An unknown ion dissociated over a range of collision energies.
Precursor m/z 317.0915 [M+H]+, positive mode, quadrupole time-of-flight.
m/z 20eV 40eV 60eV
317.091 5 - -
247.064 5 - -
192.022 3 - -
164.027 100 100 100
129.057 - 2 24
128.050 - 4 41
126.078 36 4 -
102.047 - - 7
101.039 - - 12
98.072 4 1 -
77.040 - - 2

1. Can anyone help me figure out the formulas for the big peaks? 164.027 C9H7ClN+, 129.057 C9H7N+, 128.050 C9H6N+, 126.078 C4H8N5+, 101.039 C8H5+
2. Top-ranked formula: C14H13ClN6O
3. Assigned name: 2-(6-chloro-1H-indol-3-yl)-N-[1-(1H-1,2,3,4-tetrazol-5-yl)cyclopropyl]acetamide
4. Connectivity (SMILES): O=C(Cc1c[nH]c2cc(Cl)ccc12)NC1(c2nnn[nH]2)CC1
